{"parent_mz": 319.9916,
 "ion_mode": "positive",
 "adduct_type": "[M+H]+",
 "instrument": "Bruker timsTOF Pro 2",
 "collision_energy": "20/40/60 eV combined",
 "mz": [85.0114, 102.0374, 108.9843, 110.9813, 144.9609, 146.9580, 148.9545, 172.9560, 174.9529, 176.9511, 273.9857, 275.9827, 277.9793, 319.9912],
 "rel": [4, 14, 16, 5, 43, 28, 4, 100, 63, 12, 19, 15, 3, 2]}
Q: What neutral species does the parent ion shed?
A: CH2O2 (formic acid (or H2O + CO)) to 273.9857
Q: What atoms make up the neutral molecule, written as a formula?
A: C12H11Cl2NO3S
Q: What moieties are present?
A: carboxylic acid, amide, thioether, benzene ring, aryl chloride
Q: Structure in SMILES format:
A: O=C(NC1(C(=O)O)CCSC1)c1cc(Cl)ccc1Cl
Q: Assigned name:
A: 3-(2,5-dichlorobenzamido)thiolane-3-carboxylic acid
